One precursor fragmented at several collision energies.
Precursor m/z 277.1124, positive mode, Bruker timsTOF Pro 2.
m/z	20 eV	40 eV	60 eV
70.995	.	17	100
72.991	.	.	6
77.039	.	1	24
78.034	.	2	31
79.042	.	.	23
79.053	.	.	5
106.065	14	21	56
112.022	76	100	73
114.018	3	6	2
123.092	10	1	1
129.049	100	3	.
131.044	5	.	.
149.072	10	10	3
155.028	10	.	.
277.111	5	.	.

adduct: [M+H]+
fragments: 149.072 C8H9N2O+, 129.049 C5H9N2S+, 112.022 C5H6NS+, 106.065 C7H8N+, 79.042 C5H5N+, 78.034 C5H4N+, 77.039 C6H5+
formula: C13H16N4OS
smiles: Cc1nc(CNC(=O)NC(C)c2cccnc2)cs1
